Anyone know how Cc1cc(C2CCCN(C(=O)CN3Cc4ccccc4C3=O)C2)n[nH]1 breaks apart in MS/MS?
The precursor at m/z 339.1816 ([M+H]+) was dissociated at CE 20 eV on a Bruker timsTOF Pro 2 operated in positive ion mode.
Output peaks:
mz,intensity,formula
339.182,999,C19H23N4O2+
166.134,975,C9H16N3+
174.055,587,C10H8NO2+
146.061,507,C9H8NO+
CCS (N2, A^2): 177.3
